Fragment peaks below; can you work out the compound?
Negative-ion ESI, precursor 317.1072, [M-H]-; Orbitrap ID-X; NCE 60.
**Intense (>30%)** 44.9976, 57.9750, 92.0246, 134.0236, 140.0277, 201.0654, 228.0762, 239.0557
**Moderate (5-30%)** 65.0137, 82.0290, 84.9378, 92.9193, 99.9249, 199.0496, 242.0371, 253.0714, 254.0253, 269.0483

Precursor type [M-H]-; M(neutral) = 317.1072 + 1.0073 = 318.1145 Da.
Tolerance 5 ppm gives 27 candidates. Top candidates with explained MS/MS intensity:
C12H16F2N4O4 +1.6 ppm, 52%
C15H18N4O2S -1.8 ppm, 92%
C7H20ClFN8OS -2.7 ppm, 45%
C8H21ClFN6O2P +2.7 ppm, 45%
C7H17ClF2N8O2 +4.3 ppm, 59%
The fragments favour C15H18N4O2S (-1.8 ppm; RDBE 9).
Diagnostic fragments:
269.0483 C13H9N4OS-, loss of C2H8O
253.0714 C13H9N4O2-, loss of C2H8S
140.0277 C5H6N3S-, loss of C10H11NO2
Correct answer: COc1ccc(NC(C)=O)cc1Nc1nc(SC)ncc1C with formula C15H18N4O2S
Isomeric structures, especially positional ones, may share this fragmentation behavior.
